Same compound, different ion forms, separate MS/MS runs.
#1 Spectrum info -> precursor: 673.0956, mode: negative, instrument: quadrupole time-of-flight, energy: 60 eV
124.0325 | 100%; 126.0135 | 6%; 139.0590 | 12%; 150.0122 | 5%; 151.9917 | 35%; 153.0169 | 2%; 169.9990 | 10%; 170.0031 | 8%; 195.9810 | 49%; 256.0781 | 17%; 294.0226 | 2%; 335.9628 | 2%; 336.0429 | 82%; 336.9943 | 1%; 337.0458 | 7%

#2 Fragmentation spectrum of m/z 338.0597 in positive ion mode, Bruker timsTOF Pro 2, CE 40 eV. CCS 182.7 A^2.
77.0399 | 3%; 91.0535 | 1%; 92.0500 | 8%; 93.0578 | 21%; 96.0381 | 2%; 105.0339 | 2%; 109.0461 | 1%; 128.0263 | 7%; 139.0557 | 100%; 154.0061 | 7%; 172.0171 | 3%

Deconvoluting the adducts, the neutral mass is 337.0514 from 673.0956 as [2M-H]-, 337.0524 from 338.0597 as [M+H]+.
Q: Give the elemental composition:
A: C16H13ClFNO4
Q: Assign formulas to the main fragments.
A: from the [2M-H]- precursor, 256.0781 C15H11FNO2-; 195.9810 C8H3ClNO3-
Q: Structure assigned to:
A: 2-chloro-4-[2-(3-fluoro-4-methoxyphenyl)acetamido]benzoic acid
Q: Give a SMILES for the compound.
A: COc1ccc(CC(=O)Nc2ccc(C(=O)O)c(Cl)c2)cc1F
